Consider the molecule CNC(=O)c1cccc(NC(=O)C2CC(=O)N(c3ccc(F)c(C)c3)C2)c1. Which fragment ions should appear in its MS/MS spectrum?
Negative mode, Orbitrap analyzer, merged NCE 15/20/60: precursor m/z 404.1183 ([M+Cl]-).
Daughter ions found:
tall, > 30 % at m/z 368.1412 [C20H19FN3O3-] 231.0768 [C12H11N2O3-] 203.0817 [C11H11N2O2-].
medium, 5–30 % at m/z 404.1167 336.1274 175.0504 [C9H7N2O2-] 158.0352 149.0713 [C8H9N2O-] 146.0604 [C9H8NO-] 131.0483.
short, ≤ 5 % at m/z 187.0865 [C11H11N2O-] 178.0664 156.0558 144.0447 [C9H6NO-] 130.0656 [C9H8N-] 92.0500 [C6H6N-] 53.0027 [C3HO-].
